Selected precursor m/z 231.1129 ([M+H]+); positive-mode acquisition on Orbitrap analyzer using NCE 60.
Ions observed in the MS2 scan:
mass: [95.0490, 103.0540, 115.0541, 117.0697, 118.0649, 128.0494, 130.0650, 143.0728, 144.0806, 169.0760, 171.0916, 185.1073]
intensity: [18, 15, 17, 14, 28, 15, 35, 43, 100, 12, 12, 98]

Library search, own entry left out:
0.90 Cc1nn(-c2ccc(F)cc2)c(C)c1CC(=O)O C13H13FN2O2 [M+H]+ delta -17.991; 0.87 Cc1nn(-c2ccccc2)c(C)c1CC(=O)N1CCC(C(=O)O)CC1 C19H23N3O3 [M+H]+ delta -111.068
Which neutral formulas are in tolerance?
C13H14N2O2 (+0.4 ppm), C6H14N8S (-2.6 ppm), C8H17F3N2S (-3.6 ppm); 7 CHNOPSFCl formulas within 5 ppm
Formula:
C13H14N2O2
Parent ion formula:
C13H15N2O2+
Precursor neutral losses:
CH2O2 (formic acid (or H2O + CO)) to 185.1073, C2H4O2 (acetic acid) to 171.0916
Predicted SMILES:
Cc1nn(-c2ccccc2)c(C)c1CC(=O)O
